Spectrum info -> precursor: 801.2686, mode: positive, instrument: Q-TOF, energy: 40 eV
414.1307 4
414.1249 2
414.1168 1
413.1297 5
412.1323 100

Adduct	[2M+Na]+
Formula	C19H23N3O4S
